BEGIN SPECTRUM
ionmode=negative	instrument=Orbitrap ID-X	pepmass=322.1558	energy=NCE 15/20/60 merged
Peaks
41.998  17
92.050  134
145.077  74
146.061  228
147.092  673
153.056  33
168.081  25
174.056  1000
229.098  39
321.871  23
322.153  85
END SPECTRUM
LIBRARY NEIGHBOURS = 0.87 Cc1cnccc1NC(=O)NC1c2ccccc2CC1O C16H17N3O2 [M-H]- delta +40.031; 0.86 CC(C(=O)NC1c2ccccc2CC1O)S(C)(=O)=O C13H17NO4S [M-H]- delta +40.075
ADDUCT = [M-H]-
NEUTRAL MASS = 323.1634
FORMULA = C19H21N3O2
RDBE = 11
GROUPS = amide; benzene ring
SMILES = CC(=NNC(=O)CCC(=O)Nc1ccccc1)c1ccc(C)cc1
NAME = 4-{2-[1-(4-methylphenyl)ethylidene]hydrazino}-4-oxo-N-phenylbutanamide
